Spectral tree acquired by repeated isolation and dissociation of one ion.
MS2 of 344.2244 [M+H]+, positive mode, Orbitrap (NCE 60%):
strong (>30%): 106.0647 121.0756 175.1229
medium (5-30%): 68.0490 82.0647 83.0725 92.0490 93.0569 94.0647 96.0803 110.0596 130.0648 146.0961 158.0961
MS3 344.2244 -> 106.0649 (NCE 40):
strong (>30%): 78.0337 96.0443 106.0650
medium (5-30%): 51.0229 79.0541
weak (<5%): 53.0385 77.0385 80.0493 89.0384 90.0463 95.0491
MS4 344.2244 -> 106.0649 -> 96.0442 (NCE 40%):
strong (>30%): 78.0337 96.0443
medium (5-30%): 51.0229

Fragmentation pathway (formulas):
C19H27FN5+ -(C12H19FN4)-> C7H8N+
FORMULA	C19H26FN5
SMILES	CC(C)c1ncnc(N(C)C2CCCN(Cc3ccccn3)C2)c1F
